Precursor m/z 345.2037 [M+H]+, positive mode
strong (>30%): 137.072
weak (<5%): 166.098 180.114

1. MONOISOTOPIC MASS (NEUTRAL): 344.1961
2. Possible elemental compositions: C17H24N6O2 (+1.0 ppm), C16H29ClN4O2 (-4.3 ppm), C25H25F (+7.0 ppm), C12H30FN4O4P (-7.1 ppm), C18H33O2PS (+7.4 ppm); 36 CHNOPSFCl formulas within 10 ppm
3. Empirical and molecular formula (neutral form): C17H24N6O2
4. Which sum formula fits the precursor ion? C17H25N6O2+
5. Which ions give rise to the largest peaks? 180.114 C9H14N3O+; 137.072 C7H9N2O+
6. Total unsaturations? 9
7. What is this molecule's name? N,N-dimethyl-4-[4-(1,3,5-trimethyl-1H-pyrazole-4-carbonyl)morpholin-2-yl]pyrimidin-2-amine
8. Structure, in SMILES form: Cc1nn(C)c(C)c1C(=O)N1CCOC(c2ccnc(N(C)C)n2)C1
9. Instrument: Bruker timsTOF Pro 2
10. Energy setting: 40 eV
11. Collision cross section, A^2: 177.5
